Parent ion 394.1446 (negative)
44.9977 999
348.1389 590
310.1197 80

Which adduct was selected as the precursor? [M+HCOO]-. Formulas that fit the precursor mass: C17H23N3O3S (+1.1 ppm), C15H28NO4PS (-3.6 ppm), C18H16FN7 (+3.7 ppm), C16H28ClNO3S (-4.1 ppm); 32 CHNOPSFCl formulas within 5 ppm. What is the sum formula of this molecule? C17H23N3O3S. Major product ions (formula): 348.1389 C17H22N3O3S-. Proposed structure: Cc1nn(C)c(C)c1S(=O)(=O)N1CCC(c2ccc(O)cc2)CC1. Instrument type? Orbitrap ID-X. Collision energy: NCE 20.
